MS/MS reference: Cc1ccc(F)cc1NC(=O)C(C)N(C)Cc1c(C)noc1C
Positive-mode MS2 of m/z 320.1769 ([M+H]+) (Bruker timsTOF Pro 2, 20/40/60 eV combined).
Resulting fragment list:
mz,intensity
110.060,100
68.050,41
211.124,26
320.177,2
